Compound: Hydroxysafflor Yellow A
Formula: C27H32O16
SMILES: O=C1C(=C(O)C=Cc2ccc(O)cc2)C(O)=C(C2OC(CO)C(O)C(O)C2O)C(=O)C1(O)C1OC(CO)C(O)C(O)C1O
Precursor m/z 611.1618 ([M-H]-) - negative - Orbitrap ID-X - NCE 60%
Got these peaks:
119.0498 100
187.0394 21
163.0032 20
205.0135 19
145.0291 14
85.0291 13
153.0189 10
151.0032 10
